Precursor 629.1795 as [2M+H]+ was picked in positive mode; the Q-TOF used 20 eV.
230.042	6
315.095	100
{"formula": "C12H18N4O2S2", "smiles": "CC(C)(C)Nc1nnc(SCC(=O)N2CCCC2=O)s1"}
